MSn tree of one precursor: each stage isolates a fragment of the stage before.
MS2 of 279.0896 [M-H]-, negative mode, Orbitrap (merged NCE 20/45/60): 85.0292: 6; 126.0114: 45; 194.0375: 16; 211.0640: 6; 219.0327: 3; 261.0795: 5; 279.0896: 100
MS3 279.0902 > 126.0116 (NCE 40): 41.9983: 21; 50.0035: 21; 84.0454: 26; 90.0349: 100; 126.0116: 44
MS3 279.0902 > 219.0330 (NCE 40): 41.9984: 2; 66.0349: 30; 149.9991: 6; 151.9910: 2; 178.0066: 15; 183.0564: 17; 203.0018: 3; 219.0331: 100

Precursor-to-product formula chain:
C14H16ClN2O2- -(C8H11NO2)-> C6H5ClN-
C14H16ClN2O2- -(C3H8O)-> C11H8ClN2O-
Question: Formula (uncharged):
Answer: C14H17ClN2O2
Question: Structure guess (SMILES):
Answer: CC(C)NC(=O)c1ccc(Cl)cc1NC(=O)C1CC1
